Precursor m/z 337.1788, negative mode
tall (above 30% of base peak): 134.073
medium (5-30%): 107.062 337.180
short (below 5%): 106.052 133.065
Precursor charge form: [M-H]-. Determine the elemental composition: C18H22N6O. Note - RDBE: 11. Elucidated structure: O=C(NCc1ccc(N2CCCC2)nc1)Nc1cnc(C2CC2)nc1. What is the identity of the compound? 1-(2-cyclopropylpyrimidin-5-yl)-3-{[6-(pyrrolidin-1-yl)pyridin-3-yl]methyl}urea. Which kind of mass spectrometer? Bruker timsTOF Pro 2. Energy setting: 20/40/60 eV combined. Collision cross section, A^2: 199.1.
